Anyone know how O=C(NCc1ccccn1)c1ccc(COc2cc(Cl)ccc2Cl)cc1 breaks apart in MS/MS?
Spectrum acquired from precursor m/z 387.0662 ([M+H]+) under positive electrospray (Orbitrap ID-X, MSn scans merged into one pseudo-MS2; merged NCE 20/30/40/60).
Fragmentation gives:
strong, over 30%: 90.0463 [C7H6+], 118.0412, 226.1101 [C14H14N2O+], 387.0657 [C20H17Cl2N2O2+] | medium, 5 to 30%: 63.0228 [C5H3+], 89.0385 [C7H5+], 107.0603 [C6H7N2+], 108.0680 [C6H8N2+], 119.0490 [C8H7O+], 208.0996 [C14H12N2+], 225.1024 [C14H13N2O+] | weak, up to 5%: 64.0307, 66.0463, 80.0494 [C5H6N+], 91.0541 [C7H7+], 92.0494 [C6H6N+], 93.0573 [C6H7N+], 106.0650 [C7H8N+], 134.0599 [C8H8NO+], 198.1151 [C13H14N2+]
